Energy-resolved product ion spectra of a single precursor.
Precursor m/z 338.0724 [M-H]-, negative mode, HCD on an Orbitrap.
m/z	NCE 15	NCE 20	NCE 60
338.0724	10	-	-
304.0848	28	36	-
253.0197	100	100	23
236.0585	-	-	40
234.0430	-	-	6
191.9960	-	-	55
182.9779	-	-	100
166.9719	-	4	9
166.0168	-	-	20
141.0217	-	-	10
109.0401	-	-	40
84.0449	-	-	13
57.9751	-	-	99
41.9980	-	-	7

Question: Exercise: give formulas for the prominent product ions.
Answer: 253.0197 C11H10ClN2OS-; 84.0449 C4H6NO-; 57.9751 CNS-
Question: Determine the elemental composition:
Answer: C15H18ClN3O2S
Question: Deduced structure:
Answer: Clc1ccc(NC(=O)CCC)cc1NC(=S)NC(=O)C1CC1
Question: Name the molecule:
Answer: N-{[5-(butanoylamino)-2-chlorophenyl]carbamothioyl}cyclopropanecarboxamide
